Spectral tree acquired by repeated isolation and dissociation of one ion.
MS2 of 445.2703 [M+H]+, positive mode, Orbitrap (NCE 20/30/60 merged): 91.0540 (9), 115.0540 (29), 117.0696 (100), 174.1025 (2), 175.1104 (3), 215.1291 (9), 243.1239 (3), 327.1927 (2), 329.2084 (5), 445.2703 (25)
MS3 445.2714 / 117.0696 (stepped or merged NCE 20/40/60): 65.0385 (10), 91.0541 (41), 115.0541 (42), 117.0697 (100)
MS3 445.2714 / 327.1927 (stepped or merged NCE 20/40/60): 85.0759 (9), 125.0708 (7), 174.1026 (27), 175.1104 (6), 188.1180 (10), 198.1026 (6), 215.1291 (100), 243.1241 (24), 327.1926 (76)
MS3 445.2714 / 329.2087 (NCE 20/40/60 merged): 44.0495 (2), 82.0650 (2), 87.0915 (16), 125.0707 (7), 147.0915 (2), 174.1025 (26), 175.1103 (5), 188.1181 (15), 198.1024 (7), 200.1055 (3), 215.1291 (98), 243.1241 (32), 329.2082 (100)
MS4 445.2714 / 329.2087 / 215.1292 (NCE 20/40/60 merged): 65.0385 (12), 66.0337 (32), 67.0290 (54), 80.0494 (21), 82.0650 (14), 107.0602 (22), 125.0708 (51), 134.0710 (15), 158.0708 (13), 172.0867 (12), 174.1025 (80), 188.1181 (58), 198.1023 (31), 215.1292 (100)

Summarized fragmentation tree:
C26H33N6O+, minus C17H24N6O gives C9H9+
C26H33N6O+, minus C9H10 gives C17H23N6O+
C26H33N6O+, minus C9H8 gives C17H25N6O+, minus C5H10N2O gives C12H15N4+
1. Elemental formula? C26H32N6O
2. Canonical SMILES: n1c(C)c(CC(=O)N2CCN(CC=Cc3ccccc3)CC2)c(C)n1-c1nc(C)cc(C)n1
